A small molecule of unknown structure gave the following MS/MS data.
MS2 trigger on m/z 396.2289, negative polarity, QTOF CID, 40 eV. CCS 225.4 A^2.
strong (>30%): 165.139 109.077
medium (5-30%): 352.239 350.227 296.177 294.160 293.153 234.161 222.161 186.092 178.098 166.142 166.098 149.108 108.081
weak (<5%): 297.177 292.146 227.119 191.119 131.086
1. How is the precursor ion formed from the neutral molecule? [M-H]-
2. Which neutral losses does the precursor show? CO2 (carbon dioxide) to 352.239
3. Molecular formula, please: C23H31N3O3
4. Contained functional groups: carboxylic acid, amide, benzene ring, piperidine, pyrazole
5. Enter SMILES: CC(C)c1cc(C(=O)N2CCC(C(=O)O)(c3ccccc3)CC2)nn1C(C)(C)C
